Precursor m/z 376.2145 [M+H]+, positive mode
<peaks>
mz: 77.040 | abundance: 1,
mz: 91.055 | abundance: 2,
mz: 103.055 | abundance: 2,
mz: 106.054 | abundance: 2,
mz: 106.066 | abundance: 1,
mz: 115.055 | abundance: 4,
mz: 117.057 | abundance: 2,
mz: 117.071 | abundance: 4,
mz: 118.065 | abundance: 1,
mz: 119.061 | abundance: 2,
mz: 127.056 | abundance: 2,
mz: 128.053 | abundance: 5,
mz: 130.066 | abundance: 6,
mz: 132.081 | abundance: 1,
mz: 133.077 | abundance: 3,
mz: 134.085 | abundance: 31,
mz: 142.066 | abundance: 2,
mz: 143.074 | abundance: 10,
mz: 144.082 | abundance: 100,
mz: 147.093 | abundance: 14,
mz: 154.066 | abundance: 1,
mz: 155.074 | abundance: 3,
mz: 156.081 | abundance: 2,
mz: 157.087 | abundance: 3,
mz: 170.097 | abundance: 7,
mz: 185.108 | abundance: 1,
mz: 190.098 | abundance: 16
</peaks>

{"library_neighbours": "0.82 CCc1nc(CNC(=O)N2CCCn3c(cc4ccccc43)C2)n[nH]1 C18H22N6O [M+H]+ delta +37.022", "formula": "C22H25N5O", "fragments": "190.098 C10H12N3O+; 144.082 C10H10N+; 134.085 C8H10N2+", "name": "N-[2-(2-cyclopropylpyrimidin-5-yl)ethyl]-1H,2H,3H,4H,5H-[1,4]diazepino[1,2-a]indole-2-carboxamide", "smiles": "n12c(cc3ccccc31)CN(C(=O)NCCc1cnc(C3CC3)nc1)CCC2", "instrument": "Bruker timsTOF Pro 2", "collision_energy": "60 eV"}
